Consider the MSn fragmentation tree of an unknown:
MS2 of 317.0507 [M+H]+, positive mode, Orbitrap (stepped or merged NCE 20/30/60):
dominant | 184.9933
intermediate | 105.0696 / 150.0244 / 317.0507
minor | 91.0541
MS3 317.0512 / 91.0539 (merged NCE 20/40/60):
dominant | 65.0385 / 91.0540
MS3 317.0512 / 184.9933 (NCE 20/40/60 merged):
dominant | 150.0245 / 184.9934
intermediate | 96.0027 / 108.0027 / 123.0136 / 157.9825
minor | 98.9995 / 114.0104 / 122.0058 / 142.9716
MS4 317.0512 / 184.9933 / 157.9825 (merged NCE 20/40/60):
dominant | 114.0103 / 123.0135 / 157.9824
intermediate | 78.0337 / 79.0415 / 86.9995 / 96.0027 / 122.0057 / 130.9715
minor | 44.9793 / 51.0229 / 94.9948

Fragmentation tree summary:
C16H14ClN2OS+, minus C9H7ClN2OS gives C7H7+
C16H14ClN2OS+, minus C9H8O gives C7H6ClN2S+, minus CHN gives C6H5ClNS+
Anyone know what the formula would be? C16H13ClN2OS
Deduced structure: O=C(CCc1ccccc1)Nc1nc2ccc(Cl)cc2s1
